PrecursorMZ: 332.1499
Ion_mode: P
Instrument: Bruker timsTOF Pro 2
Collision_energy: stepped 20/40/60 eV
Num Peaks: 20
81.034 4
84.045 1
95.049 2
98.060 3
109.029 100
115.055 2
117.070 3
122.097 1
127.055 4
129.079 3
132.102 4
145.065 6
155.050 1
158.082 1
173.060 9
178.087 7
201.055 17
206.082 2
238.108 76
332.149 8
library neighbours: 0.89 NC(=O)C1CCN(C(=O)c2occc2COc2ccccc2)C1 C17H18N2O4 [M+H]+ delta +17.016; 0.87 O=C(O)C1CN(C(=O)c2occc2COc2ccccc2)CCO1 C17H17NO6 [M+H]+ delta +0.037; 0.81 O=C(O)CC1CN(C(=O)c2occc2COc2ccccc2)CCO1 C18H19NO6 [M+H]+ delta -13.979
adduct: [M+H]+
candidate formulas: C18H21NO5 (+2.0 ppm), C11H24ClF2N5S (+5.2 ppm), C8H20ClF2N9O (-6.4 ppm), C13H19F2N5O3 (-9.0 ppm); 44 CHNOPSFCl formulas within 10 ppm
formula: C18H21NO5
smiles: COCC1CN(C(=O)c2occc2COc2ccccc2)CCO1
name: 2-(methoxymethyl)-4-[3-(phenoxymethyl)furan-2-carbonyl]morpholine
